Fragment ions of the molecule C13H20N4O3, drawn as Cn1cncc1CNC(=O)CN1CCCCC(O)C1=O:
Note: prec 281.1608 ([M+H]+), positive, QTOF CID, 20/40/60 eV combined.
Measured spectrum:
95.0606 100 C5H7N2+
281.1613 44 C13H21N4O3+
83.0607 11 C4H7N2+
114.0915 6 C6H12NO+
112.0871 6 C5H10N3+
170.0815 6 C8H12NO3+
142.0865 5 C7H12NO2+
